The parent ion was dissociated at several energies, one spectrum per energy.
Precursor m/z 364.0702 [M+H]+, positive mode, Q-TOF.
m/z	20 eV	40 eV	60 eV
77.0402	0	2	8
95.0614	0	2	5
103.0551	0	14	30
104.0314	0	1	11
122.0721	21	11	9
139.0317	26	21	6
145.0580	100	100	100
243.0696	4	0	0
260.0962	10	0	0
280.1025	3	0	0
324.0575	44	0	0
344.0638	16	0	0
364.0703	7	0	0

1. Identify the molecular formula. C14H16ClF2N3O2S
2. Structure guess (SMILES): Cn1cc(C(F)F)c(CNS(=O)(=O)CCc2cccc(Cl)c2)n1
3. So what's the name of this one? 2-(3-chlorophenyl)-N-{[4-(difluoromethyl)-1-methyl-1H-pyrazol-3-yl]methyl}ethane-1-sulfonamide
